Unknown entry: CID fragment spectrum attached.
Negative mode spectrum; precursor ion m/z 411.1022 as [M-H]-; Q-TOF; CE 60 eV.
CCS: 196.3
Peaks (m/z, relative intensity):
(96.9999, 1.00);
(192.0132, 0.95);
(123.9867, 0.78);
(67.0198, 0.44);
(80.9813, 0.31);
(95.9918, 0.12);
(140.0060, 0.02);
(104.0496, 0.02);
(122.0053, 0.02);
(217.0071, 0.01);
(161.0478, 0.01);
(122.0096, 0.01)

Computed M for [M-H]-: 411.1022 + 1.0073 = 412.1095
formula_candidates=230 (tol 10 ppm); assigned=C21H20N2O5S; error=+0.4 ppm; rdbe=13
Interpreting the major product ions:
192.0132 C9H6NO2S-, loss of C12H13NO3
123.9867 C5H2NOS-, loss of C16H17NO4
96.9999 C4H3NS-, loss of C17H16NO5
80.9813 C4HS-, loss of C17H18N2O5
67.0198 C4H3O-, loss of C17H16N2O4S
Fragment-to-structure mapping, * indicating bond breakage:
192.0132 *c1ccc(NC(=O)c2ccco2)s1
96.9999 *Nc1ccc(*)s1
80.9813 *c1ccc(*)s1
67.0198 *c1ccco1
So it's Cc1ccc(CC(CNC(=O)c2ccc(NC(=O)c3ccco3)s2)C(=O)O)cc1, which fits C21H20N2O5S.
